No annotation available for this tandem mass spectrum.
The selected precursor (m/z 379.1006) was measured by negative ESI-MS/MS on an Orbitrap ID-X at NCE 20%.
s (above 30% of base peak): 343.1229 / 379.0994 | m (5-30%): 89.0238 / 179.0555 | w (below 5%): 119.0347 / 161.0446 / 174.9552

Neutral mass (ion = [M+Cl]-): 379.1006 - 34.9694 = 344.1312 Da.
Entry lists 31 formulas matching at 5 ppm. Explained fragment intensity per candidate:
C10H20N10S2 -0.5 ppm, 90%
C15H14F2N8 +0.7 ppm, 90%
C12H24O11 -1.9 ppm, 95%
C12H15F3N8O -2.6 ppm, 90%
C13H28O6S2 -4.5 ppm, 95%
Coverage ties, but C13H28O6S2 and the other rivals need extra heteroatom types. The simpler C12H24O11 is right (-1.9 ppm; RDBE 1).
Top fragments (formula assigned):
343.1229 C12H23O11-, loss of hydrogen chloride (ClH)
179.0555 C6H11O6-, loss of C6H13ClO5
161.0446 C6H9O5-, loss of C6H15ClO6
119.0347 C4H7O4-, loss of C8H17ClO7
89.0238 C3H5O3-, loss of C9H19ClO8
Compound: OCC(O)C(O)C(OC1OC(CO)C(O)C(O)C1O)C(O)CO; Formula: C12H24O11
Biosynthetic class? Carbohydrates > Saccharides > Disaccharides
